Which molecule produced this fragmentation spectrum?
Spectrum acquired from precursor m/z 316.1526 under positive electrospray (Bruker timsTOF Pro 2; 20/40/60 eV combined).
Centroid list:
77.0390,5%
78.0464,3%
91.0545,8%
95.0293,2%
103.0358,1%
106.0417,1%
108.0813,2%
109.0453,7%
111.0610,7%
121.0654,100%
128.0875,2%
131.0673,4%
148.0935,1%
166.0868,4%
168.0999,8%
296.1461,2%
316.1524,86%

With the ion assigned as [M+H]+, the free molecule has mass 316.1526 - 1.0073 = 315.1453.
formula_candidates=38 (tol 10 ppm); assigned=C16H20F3NO2; error=+2.3 ppm; rdbe=6
Breaking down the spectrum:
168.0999 C7H13F3N+, loss of C9H8O2
166.0868 C9H12NO2+, loss of C7H9F3
131.0673 C7H9F2+, loss of C9H12FNO2
109.0453 C7H6F+, loss of C9H15F2NO2
91.0545 C7H7+, loss of C9H14F3NO2; benzyl/tropylium
78.0464 C6H6+, loss of C10H15F3NO2
77.0390 C6H5+, loss of C10H16F3NO2; phenyl
ID: COc1ccc(CC(=O)NC2CCCCC2C(F)(F)F)cc1  FORMULA: C16H20F3NO2
